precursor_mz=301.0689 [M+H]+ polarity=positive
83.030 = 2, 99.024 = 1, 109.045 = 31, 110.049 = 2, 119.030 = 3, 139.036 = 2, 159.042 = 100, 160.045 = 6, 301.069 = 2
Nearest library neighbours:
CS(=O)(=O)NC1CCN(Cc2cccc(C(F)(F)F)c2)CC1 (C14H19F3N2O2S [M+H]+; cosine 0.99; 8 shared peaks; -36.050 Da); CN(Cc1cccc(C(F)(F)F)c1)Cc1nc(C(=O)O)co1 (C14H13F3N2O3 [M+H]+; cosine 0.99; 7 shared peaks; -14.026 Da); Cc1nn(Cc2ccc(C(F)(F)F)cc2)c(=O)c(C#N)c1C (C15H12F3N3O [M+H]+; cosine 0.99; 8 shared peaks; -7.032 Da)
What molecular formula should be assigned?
C14H11F3O4
Exercise: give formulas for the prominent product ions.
159.042 C8H6F3+
SMILES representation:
O(Cc1ccccc1C(F)(F)F)c1coc(CO)cc1=O
State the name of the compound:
2-(hydroxymethyl)-5-{[2-(trifluoromethyl)phenyl]methoxy}-4H-pyran-4-one
MS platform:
Bruker timsTOF Pro 2
Collision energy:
20/40/60 eV combined
CCS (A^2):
160.4
